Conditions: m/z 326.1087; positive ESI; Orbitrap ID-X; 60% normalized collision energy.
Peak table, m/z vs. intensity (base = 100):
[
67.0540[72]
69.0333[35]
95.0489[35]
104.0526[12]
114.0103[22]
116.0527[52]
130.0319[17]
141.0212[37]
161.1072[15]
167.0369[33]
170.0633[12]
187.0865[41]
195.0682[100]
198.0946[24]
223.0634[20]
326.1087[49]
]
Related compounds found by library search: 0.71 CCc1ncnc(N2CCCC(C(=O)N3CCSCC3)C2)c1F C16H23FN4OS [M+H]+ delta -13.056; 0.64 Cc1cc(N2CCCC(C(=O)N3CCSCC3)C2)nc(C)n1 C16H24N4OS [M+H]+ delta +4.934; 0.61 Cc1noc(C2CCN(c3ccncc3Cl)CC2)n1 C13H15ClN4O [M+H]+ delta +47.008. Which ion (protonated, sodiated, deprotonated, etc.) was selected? [M+H]+. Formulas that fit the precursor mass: C15H20ClN3OS (-0.4 ppm), C12H23NO5S2 (-1.0 ppm), C10H20ClF4N3S (+3.6 ppm), C16H21ClNO2P (+4.9 ppm); 27 CHNOPSFCl formulas within 5 ppm. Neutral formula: C15H20ClN3OS. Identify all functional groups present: amide, thioether, pyridine, piperidine, aryl chloride. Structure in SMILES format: O=C(C1CCCN(c2ccncc2Cl)C1)N1CCSCC1.
